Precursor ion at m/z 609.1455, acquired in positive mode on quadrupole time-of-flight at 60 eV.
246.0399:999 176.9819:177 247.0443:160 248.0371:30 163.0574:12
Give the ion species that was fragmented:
[2M+H]+
Elemental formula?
C12H14F2N2O3S
Elucidated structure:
c1cc(F)c(F)c(S(=O)(=O)N2CCCC2C(=O)NC)c1
Structure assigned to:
1-(2,3-difluorobenzenesulfonyl)-N-methylpyrrolidine-2-carboxamide
